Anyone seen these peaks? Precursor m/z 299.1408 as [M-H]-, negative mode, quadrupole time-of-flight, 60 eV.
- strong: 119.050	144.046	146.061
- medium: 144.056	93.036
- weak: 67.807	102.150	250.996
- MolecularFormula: C17H20N2O3
- Name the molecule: N-[1-(3-oxo-3,4-dihydro-2H-1,4-benzoxazin-6-yl)ethyl]cyclohex-3-ene-1-carboxamide
- Structure, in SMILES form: CC(NC(=O)C1CC=CCC1)c1ccc2c(c1)NC(=O)CO2
